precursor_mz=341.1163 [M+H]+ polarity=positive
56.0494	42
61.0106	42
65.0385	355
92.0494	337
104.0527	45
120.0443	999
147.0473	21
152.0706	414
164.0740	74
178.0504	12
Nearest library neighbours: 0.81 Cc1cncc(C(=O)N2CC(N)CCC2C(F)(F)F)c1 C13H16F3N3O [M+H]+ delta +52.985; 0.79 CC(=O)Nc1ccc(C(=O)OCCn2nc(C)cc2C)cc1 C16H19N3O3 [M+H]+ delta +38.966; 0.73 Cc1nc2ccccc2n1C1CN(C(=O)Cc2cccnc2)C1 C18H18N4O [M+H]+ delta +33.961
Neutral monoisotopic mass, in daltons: 340.1093
Formula: C15H20N2O5S
Class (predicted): Organic acids and derivatives > Carboxylic acids and derivatives > Amino acids, peptides, and analogues
What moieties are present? ester; methoxy; urea; thioether; benzene ring
Give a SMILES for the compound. COC(=O)c1ccccc1NC(=O)NC(CCSC)C(=O)OC
MS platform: Orbitrap ID-X, MSn scans merged into one pseudo-MS2
Energy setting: NCE 15/20/40/60 merged
